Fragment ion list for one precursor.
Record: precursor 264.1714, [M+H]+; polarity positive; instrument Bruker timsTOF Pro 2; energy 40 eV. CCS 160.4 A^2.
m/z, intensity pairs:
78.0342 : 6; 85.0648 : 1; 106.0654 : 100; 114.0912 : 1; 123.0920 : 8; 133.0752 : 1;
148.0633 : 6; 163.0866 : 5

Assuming [M+H]+, subtracting the adduct gives 264.1714 - 1.0073 = 263.1641 Da for the neutral.
8 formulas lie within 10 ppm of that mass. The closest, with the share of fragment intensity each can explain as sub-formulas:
C7H21N9S +0.2 ppm, 7%
C14H21N3O2 +2.8 ppm, 99%
C9H22ClN7 +6.1 ppm, 4%
C7H18FN9O +8.7 ppm, 17%
Selected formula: C14H21N3O2 (error +2.8 ppm, RDBE 6).
Key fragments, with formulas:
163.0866 C9H11N2O+, loss of C5H11NO
148.0633 C8H8N2O+, loss of C6H14NO
123.0920 C7H11N2+, loss of C7H11NO2
106.0654 C7H8N+, loss of C7H14N2O2
78.0342 C5H4N+, loss of C9H18N2O2
Structural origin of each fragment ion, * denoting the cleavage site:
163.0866 *CC(=O)NC(C)c1ccccn1
148.0633 *C(=O)NC(C)c1ccccn1
123.0920 *NC(C)c1ccccn1
106.0654 *C(C)c1ccccn1
Output: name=2,2-dimethyl-N-({[1-(pyridin-2-yl)ethyl]carbamoyl}methyl)propanamide; formula=C14H21N3O2; smiles=CC(NC(=O)CNC(=O)C(C)(C)C)c1ccccn1
No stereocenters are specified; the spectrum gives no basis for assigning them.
